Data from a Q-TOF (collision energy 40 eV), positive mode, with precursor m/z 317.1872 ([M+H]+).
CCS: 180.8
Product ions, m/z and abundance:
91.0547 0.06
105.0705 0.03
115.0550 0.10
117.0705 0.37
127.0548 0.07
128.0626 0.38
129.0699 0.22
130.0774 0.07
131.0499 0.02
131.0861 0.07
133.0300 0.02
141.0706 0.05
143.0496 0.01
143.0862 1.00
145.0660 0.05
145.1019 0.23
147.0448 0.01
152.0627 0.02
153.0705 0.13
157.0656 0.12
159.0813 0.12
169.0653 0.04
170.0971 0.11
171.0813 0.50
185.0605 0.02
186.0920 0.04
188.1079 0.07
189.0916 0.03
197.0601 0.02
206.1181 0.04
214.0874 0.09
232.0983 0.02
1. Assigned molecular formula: C18H24N2O3
2. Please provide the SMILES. CC1CC1CNC(=O)N1CCC(c2ccccc2C(=O)O)CC1
